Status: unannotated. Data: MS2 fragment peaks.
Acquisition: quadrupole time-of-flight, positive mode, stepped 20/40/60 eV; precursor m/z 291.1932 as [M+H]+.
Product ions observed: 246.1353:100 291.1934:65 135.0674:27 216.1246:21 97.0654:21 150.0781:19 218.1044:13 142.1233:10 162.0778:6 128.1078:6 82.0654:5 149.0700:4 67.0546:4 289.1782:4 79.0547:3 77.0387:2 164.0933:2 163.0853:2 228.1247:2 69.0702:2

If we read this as [M+H]+, the neutral should be 291.1932 - 1.0073 = 290.1859 Da.
Note: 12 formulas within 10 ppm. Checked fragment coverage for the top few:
C14H22N6O +1.4 ppm, 99%
C14H30N2S2 +3.0 ppm, 50%
C13H26N2O5 +6.0 ppm, 68%
Preferred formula C14H22N6O -- +1.4 ppm, RDBE 7, strongest fragment support.
Observed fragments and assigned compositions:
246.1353 C12H16N5O+, loss of dimethylamine or ethylamine (C2H7N)
216.1246 C11H14N5+, loss of C3H9NO
150.0781 C6H8N5+, loss of C8H15NO
135.0674 C6H7N4+, loss of C8H16N2O
97.0654 C6H9O+, loss of C8H14N6
Fragmentation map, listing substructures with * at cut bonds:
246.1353 *C1(CNc2ccc3nnc(C)n3n2)CCOCC1
150.0781 *Nc1ccc2nnc(C)n2n1
135.0674 *c1ccc2nnc(C)n2n1
97.0654 *CC1(*)CCOCC1
These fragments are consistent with N-{[4-(dimethylamino)oxan-4-yl]methyl}-3-methyl-[1,2,4]triazolo[4,3-b]pyridazin-6-amine, C14H22N6O (Cc1nnc2ccc(NCC3(N(C)C)CCOCC3)nn12).
